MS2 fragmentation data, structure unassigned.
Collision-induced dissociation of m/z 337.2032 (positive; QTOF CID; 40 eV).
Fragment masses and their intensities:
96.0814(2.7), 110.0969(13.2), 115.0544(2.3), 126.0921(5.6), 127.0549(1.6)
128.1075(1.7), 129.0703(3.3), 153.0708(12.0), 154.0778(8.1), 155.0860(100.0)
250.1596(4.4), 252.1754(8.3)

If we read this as [M+H]+, the neutral should be 337.2032 - 1.0073 = 336.1959 Da.
For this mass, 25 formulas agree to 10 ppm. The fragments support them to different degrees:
C20H24N4O +2.7 ppm, 100%
C10H22F2N10O +3.9 ppm, 96%
C13H21FN10 +7.3 ppm, 96%
Result: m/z 126.0921 explained (C7H12NO+, C20H24N4O); not explained (C13H21FN10).
Chosen: C20H24N4O. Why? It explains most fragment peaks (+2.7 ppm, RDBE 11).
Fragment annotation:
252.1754 C18H22N+, loss of C2H3N3O
250.1596 C18H20N+, loss of C2H5N3O
155.0860 C12H11+, loss of C8H14N4O
154.0778 C12H10+, loss of C8H15N4O
153.0708 C12H9+, loss of C8H16N4O
126.0921 C7H12NO+, loss of C13H13N3
110.0969 C7H12N+, loss of C13H13N3O
Substructures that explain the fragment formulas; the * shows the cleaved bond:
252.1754 *CC1(*)CCCN(CCc2ccc3ccccc3c2)C1
250.1596 *CC1(*)CCCN(CCc2ccc3ccccc3c2)C1
155.0860 *CCc1ccc2ccccc2c1
154.0778 *CCc1ccc2ccccc2c1
The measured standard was 1-[2-(naphthalen-2-yl)ethyl]-3-[(1H-1,2,3-triazol-1-yl)methyl]piperidin-3-ol (C20H24N4O), SMILES OC1(Cn2ccnn2)CCCN(CCc2ccc3ccccc3c2)C1.
